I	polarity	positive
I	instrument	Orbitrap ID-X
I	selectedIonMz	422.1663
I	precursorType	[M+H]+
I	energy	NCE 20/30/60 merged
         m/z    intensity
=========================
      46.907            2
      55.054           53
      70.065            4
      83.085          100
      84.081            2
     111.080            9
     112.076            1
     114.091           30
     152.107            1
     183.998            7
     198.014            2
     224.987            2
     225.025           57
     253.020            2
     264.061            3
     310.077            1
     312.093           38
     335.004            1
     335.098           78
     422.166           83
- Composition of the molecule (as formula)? C21H28ClN3O2S
- Proposed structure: C1CN(CCN(C(=O)C2CCCCC2)c2nc3c(C)c(Cl)ccc3s2)CCO1
